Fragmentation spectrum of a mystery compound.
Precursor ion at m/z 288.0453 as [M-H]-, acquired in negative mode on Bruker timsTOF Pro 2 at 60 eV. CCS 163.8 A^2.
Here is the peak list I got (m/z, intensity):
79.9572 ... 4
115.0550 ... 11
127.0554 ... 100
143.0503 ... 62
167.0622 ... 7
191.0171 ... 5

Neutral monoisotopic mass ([M-H]-): 288.0453 + 1.0073 = 289.0526 Da
Of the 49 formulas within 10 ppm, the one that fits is C13H11N3O3S (+1.6 ppm, RDBE 10).
Fragment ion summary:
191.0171 C10H7O2S-, loss of C3H3N3O
127.0554 C10H7-, loss of C3H3N3O3S
79.9572 O3S-, loss of C13H10N3
Likely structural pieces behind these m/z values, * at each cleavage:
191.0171 *S(=O)(=O)c1ccc2ccccc2c1
127.0554 *c1ccc2ccccc2c1
The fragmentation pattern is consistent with Cc1nonc1NS(=O)(=O)c1ccc2ccccc2c1, formula C13H11N3O3S.
